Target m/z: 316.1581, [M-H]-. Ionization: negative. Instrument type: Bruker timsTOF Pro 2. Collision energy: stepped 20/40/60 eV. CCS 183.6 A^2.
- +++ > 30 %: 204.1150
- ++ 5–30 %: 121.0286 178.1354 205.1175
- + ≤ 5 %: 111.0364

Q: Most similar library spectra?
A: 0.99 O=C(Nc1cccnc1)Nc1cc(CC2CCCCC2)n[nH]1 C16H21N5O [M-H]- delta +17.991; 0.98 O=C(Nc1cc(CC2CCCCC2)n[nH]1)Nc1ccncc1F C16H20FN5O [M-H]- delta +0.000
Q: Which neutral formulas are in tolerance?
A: C16H20FN5O (+0.6 ppm), C16H28FNS2 (+2.1 ppm), C19H19N5 (+4.2 ppm), C11H20F5N5 (+4.7 ppm); 25 CHNOPSFCl formulas within 10 ppm
Q: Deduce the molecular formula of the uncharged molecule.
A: C16H20FN5O
Q: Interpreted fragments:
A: 204.1150 C11H14N3O-; 178.1354 C10H16N3-; 121.0286 C5H3N3O-; 111.0364 C5H4FN2-
Q: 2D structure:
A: c1(NC(=O)Nc2cncc(F)c2)cc(CC2CCCCC2)n[nH]1
